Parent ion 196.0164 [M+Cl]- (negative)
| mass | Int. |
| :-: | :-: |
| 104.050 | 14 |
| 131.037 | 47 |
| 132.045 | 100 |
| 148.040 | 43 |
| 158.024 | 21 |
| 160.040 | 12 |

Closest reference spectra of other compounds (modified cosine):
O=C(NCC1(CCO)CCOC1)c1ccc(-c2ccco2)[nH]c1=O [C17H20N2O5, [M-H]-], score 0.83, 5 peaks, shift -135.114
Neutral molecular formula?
C9H7NO2
Compound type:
Organoheterocyclic compounds > Indoles and derivatives > Hydroxyindoles
Functional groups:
aldehyde; phenol; benzene ring; indole
Enter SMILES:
O=Cc1c[nH]c2cccc(O)c12
Library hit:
4-hydroxy-1H-indole-3-carbaldehyde
Instrument:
Orbitrap ID-X
Collision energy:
NCE 60
